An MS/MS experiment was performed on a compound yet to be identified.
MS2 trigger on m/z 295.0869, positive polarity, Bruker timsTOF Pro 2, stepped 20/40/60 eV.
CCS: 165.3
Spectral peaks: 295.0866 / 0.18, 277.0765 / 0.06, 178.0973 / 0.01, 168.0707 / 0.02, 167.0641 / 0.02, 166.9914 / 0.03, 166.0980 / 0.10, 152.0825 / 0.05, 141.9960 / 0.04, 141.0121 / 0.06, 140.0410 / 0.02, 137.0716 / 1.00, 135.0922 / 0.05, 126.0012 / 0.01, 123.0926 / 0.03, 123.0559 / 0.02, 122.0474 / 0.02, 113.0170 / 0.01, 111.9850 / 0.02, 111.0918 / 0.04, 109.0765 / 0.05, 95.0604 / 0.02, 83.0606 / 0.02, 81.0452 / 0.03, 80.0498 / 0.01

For [M+H]+ the neutral molecule weighs 295.0869 - 1.0073 = 294.0796.
Candidates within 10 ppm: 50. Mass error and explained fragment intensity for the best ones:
C9H15FN4O4S -0.6 ppm, 91%
C8H13F2N6O2P -3.2 ppm, 85%
C12H14N4O3S +3.3 ppm, 96%
C9H13ClF2N6O -3.8 ppm, 84%
C7H15ClN8OS +6.2 ppm, 84%
In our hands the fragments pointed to C12H14N4O3S: +3.3 ppm, RDBE 8.
Explaining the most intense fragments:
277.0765 C12H13N4O2S+, loss of water (H2O)
166.0980 C8H12N3O+, loss of C4H3NO2S
141.0121 C5H5N2OS+, loss of C7H10N2O2
137.0716 C7H9N2O+, loss of C5H6N2O2S
109.0765 C6H9N2+, loss of C6H6N2O3S
Fragments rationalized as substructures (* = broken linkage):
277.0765 *C(=O)c1csc(CNC(=O)c2cc(CC)nn2C)n1
166.0980 *CNC(=O)c1cc(CC)nn1C
137.0716 *C(=O)c1cc(CC)nn1C
109.0765 *c1cc(CC)nn1C
Formula C12H14N4O3S - structure c1c(CC)nn(C)c1C(=O)NCc1nc(C(=O)O)cs1.
